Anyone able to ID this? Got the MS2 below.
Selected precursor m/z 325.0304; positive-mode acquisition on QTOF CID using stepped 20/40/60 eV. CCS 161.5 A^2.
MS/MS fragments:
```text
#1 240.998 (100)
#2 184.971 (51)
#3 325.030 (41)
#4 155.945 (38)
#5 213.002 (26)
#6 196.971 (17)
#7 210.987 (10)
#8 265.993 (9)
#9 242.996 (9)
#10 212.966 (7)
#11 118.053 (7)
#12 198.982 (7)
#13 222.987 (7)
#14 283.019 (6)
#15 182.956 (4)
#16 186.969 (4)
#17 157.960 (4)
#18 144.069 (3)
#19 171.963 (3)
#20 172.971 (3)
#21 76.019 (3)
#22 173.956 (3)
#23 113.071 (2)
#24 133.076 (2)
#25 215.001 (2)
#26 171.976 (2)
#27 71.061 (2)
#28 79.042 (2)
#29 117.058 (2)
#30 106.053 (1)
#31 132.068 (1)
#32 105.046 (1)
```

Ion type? [M+H]+
Molecule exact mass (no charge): 324.0222
Which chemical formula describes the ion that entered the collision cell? C12H14BrN4O2+
Identify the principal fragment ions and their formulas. 265.993 C10H9BrN3O+; 240.998 C9H10BrN2O+; 213.002 C8H10BrN2+; 212.966 C7H6BrN2O+; 210.987 C8H8BrN2+; 196.971 C7H6BrN2+; 184.971 C6H6BrN2+; 155.945 C5H3BrN+
Composition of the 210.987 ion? C8H8BrN2+
Loss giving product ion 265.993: C2H5NO
Which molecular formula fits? C12H13BrN4O2
RDBE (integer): 8
List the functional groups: pyridine; morpholine; aryl bromide
Inferred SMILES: Cc1nc(C2CN(c3ccc(Br)cn3)CCO2)no1
